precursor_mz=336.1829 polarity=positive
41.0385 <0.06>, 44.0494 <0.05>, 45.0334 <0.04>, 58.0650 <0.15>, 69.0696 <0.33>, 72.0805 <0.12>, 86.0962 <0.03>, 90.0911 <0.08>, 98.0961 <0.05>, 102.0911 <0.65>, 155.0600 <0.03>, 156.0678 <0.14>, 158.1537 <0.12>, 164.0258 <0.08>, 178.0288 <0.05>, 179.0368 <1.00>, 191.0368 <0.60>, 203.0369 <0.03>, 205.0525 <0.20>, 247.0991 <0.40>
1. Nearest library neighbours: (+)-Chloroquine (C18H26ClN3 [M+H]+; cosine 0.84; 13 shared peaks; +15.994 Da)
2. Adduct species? [M+H]+
3. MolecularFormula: C18H26ClN3O
4. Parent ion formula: C18H27ClN3O+
5. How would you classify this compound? Organoheterocyclic compounds > Quinolines and derivatives > Aminoquinolines and derivatives
6. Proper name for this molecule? Hydroxychloroquine
7. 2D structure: CCN(CCO)CCCC(C)Nc1ccnc2cc(Cl)ccc12
8. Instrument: Orbitrap ID-X
9. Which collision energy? NCE 60
